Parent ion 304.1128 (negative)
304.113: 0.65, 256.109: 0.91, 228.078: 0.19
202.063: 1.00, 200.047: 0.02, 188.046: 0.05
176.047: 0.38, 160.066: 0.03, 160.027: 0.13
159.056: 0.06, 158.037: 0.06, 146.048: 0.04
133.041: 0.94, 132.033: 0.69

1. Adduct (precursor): [M-H]-
2. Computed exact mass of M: 305.1198
3. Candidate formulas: C15H19N3O2S (+0.9 ppm), C8H22ClFN5O2P (+5.6 ppm), C7H18ClF2N7O2 (+7.3 ppm), C13H18F3N3S (+8.9 ppm), C11H15N9S (+9.7 ppm); 39 CHNOPSFCl formulas within 10 ppm
4. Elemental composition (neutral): C15H19N3O2S
5. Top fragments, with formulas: 256.109 C14H14N3O2-; 228.078 C12H10N3O2-; 202.063 C10H8N3O2-; 176.047 C8H6N3O2-; 160.027 C8H4N2O2-; 158.037 C8H4N3O-; 133.041 C7H5N2O-; 132.033 C7H4N2O-
6. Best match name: N-[3-(methylsulfanyl)cyclohexyl]-2-oxo-2,3-dihydro-1H-1,3-benzodiazole-5-carboxamide
7. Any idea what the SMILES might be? CSC1CCCC(NC(=O)c2ccc3[nH]c(=O)[nH]c3c2)C1
8. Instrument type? Bruker timsTOF Pro 2
9. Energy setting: 40 eV
10. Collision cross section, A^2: 184.3
